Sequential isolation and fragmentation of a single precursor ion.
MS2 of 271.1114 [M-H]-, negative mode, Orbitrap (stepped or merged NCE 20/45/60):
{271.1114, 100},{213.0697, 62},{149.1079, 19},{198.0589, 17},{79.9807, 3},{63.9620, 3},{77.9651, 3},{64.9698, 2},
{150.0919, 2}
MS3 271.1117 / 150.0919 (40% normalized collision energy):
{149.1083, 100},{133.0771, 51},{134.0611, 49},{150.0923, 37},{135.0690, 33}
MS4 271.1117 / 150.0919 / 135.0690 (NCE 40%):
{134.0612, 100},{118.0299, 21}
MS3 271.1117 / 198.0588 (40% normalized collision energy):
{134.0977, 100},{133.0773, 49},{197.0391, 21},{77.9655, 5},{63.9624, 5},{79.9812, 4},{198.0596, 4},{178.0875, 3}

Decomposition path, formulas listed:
C12H19N2O3S-, minus C3H7NO gives C9H12NO2S-
formula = C12H20N2O3S
smiles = CC(O)CNS(=O)(=O)c1ccc(C(C)(C)C)nc1
